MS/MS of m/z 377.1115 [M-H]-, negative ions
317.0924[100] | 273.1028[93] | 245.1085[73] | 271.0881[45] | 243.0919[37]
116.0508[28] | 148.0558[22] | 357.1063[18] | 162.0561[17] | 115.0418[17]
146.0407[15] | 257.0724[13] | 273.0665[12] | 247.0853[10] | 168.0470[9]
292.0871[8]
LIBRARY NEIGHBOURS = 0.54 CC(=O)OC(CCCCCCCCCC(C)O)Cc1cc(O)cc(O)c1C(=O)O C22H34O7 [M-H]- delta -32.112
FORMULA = C19H17F3N2O3
PRECURSOR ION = C19H16F3N2O3-
SMILES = O=C(Nc1ccccc1CCC(F)(F)F)c1cccc(N2CCOC2=O)c1
NAME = 3-(2-oxo-1,3-oxazolidin-3-yl)-N-[2-(3,3,3-trifluoropropyl)phenyl]benzamide
INSTRUMENT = Bruker timsTOF Pro 2
COLLISION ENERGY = 40 eV
CCS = 205.8
